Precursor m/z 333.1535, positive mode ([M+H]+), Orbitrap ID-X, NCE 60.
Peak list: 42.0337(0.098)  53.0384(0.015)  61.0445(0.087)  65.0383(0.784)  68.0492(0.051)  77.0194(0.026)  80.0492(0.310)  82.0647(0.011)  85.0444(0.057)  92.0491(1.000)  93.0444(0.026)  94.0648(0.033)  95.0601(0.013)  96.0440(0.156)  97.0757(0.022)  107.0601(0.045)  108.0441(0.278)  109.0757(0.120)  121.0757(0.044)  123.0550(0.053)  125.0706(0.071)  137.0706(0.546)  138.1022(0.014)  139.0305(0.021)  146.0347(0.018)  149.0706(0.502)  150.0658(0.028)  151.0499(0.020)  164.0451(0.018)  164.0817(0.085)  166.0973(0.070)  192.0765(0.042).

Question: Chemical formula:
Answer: C14H19F3N4O2
Question: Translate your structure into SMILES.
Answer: CC(C)C(NC(=O)N1CCc2c(ncn(C)c2=O)C1)C(F)(F)F
